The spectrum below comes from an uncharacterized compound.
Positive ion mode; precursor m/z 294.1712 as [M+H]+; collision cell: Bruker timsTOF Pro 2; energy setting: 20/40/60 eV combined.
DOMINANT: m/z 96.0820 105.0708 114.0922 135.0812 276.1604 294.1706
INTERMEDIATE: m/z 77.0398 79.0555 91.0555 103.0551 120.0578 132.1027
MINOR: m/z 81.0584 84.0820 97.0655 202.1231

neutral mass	293.1627
precursor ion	C16H24NO4+
fragments	276.1604 C16H22NO3+; 135.0812 C9H11O+; 114.0922 C6H12NO+; 105.0708 C8H9+; 96.0820 C6H10N+
neutral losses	H2O (water) to 276.1604
diagnostic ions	91.0555 = benzyl/tropylium, 77.0398 = phenyl
formula	C16H23NO4
rdbe	6
groups	amide; alcohol; methoxy; benzene ring; pyrrolidine
smiles	COc1cccc(C(C)C(=O)N2CCCC2(CO)CO)c1
